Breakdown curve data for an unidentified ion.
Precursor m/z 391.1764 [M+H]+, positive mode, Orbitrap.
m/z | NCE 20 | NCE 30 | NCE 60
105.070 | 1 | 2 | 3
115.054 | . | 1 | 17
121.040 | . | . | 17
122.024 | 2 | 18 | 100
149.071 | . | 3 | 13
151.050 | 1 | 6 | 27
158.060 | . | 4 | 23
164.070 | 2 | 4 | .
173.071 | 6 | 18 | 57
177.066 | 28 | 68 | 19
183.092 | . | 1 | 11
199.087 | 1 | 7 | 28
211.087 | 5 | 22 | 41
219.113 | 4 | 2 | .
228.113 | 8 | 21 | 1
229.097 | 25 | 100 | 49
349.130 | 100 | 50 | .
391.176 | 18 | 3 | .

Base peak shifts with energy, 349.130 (C19H17N4O3+) first, then 122.024 (C6H4NO2+) at the top of the ramp.
- Exercise: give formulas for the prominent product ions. 349.130 C19H17N4O3+, 228.113 C13H14N3O+, 211.087 C13H11N2O+, 199.087 C12H11N2O+, 183.092 C12H11N2+, 177.066 C9H9N2O2+, 173.071 C10H9N2O+, 151.050 C7H7N2O2+
- Candidate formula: C22H22N4O3
- What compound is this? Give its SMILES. CC(C)Oc1ccc(C(=O)N2CC(n3nc(-c4ccccc4)ccc3=O)C2)cn1
